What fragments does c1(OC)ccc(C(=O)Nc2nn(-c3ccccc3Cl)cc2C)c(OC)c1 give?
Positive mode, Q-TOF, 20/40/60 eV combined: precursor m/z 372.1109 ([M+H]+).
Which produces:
**Big peaks [> 30 %]** 165.055 372.112
**Mid-size peaks [5–30 %]** 122.037 139.076 150.032 234.043
**Small peaks [≤ 5 %]** 77.039 107.013 107.049 135.044 354.101
